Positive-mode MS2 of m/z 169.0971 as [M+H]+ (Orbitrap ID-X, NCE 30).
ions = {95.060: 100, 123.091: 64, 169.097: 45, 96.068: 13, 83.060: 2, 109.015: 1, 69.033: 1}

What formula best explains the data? C8H12N2O2. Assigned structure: CC(Cc1ccnn1C)C(=O)O.
